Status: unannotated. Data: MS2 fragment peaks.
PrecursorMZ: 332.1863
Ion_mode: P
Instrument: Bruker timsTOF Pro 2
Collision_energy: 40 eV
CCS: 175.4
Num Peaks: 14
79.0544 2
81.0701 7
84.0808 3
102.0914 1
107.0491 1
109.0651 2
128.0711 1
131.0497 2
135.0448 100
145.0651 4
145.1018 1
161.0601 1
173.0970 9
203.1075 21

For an [M+H]+ ion, the uncharged species has mass 332.1863 - 1.0073 = 331.1790 Da.
10 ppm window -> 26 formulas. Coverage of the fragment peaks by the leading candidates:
C12H25N7O2S -0.1 ppm, 89%
C19H25NO4 +2.0 ppm, 99%
C12H22FN7O3 +6.7 ppm, 89%
C14H23F2N5O2 -8.9 ppm, 76%
Note: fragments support C19H25NO4 best. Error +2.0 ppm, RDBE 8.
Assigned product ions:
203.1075 C13H15O2+, loss of C6H11NO2
173.0970 C12H13O+, loss of C7H13NO3
145.0651 C10H9O+, loss of C9H17NO3
135.0448 C8H7O2+, loss of C11H19NO2
81.0701 C6H9+, loss of C13H17NO4
Fragment-to-structure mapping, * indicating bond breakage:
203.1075 *C1(c2ccc3c(c2)OCO3)CCCCC1
81.0701 *C1(*)CCCCC1
Conclusion: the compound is O=C(N1CCC(O)CC1)C1(c2ccc3c(c2)OCO3)CCCCC1, formula C19H25NO4.
